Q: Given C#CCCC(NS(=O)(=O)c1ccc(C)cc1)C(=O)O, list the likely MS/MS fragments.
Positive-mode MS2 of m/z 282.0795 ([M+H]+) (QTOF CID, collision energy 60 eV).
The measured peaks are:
mz = 91.0542, 82.0651, 80.0492, 67.0417, 65.0394
I = 100, 68, 21, 9, 18
